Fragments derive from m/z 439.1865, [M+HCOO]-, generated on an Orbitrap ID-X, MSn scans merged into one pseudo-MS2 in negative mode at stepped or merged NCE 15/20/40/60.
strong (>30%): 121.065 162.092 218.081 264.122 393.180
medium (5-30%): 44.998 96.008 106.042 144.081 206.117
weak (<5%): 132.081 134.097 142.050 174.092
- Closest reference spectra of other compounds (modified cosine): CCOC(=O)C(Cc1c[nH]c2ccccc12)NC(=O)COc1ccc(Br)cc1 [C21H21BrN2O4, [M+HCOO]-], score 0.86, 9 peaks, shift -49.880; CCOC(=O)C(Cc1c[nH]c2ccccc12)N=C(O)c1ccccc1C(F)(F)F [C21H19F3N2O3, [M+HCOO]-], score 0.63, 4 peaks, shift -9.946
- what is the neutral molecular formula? C23H26N2O4
- Precursor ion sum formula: C24H27N2O6-
- DBE: 12
- What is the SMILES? CCOC(=O)C(Cc1c[nH]c2ccccc12)NC(=O)COc1ccc(CC)cc1
